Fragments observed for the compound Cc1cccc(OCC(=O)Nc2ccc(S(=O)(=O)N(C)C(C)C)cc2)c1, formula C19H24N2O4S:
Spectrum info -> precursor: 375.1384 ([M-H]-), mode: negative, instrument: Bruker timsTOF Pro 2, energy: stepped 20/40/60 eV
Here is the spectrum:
92.0264 3 "C6H4O-" | 107.0500 56 "C7H7O-" |
155.0044 2 "C6H5NO2S-" | 155.9885 2 |
181.0896 21 | 197.0844 10 |
228.0701 25 | 239.0955 14 "C15H13NO2-" |
245.0514 4 "C13H11NO2S-" | 317.1328 30 "C17H21N2O2S-" |
375.1382 100 "C19H23N2O4S-"
Ion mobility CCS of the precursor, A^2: 208.2
